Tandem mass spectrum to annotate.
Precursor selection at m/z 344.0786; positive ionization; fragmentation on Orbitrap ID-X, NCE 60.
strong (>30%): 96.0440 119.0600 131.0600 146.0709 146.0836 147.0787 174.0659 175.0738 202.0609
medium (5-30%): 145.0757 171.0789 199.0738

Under [M+H]+, neutral M equals 344.0786 - 1.0073 = 343.0713 Da.
Formula: C17H14ClN3O3, -3.0 ppm, RDBE 12 (one of 46 candidates at 5 ppm).
Interpreting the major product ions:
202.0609 C10H8N3O2+, loss of C7H7ClO
199.0738 C11H9N3O+, loss of C6H6ClO2
175.0738 C9H9N3O+, loss of C8H6ClO2
174.0659 C9H8N3O+, loss of C8H7ClO2
171.0789 C10H9N3+, loss of C7H6ClO3
147.0787 C8H9N3+, loss of C9H6ClO3
146.0709 C8H8N3+, loss of C9H7ClO3
131.0600 C8H7N2+, loss of C9H8ClNO3
119.0600 C7H7N2+, loss of C10H8ClNO3
The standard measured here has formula C17H14ClN3O3 and structure Cc1nc2ccccn2c(=O)c1NC(=O)COc1ccc(Cl)cc1.
